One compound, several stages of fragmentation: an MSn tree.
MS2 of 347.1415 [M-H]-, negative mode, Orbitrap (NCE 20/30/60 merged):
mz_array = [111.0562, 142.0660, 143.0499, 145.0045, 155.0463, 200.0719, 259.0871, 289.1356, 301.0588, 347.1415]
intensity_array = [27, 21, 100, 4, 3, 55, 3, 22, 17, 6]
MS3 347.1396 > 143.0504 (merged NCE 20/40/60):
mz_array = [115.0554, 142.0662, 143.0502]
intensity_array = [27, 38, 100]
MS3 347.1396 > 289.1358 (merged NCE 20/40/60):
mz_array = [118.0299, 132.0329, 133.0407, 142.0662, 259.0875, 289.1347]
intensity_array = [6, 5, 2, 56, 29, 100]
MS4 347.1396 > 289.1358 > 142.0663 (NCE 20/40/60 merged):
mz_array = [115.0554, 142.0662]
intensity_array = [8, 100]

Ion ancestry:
C21H19N2O3- -(C11H12N2O2)-> C10H7O-
C21H19N2O3- -(C2H2O2)-> C19H17N2O-
FORMULA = C21H20N2O3
SMILES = CCOc1cccc(C=NNC(=O)COc2ccc3ccccc3c2)c1
